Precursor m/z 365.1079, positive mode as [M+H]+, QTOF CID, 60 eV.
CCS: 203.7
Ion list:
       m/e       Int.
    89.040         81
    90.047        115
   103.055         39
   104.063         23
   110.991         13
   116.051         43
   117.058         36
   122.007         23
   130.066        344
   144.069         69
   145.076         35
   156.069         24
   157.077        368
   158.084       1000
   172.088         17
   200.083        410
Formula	C19H16N4O2S
Groups	amide, benzene ring, thiophene, imidazole
Smiles	Cc1oc(-c2cccs2)nc1C(=O)NCc1ccc(-n2ccnc2)cc1
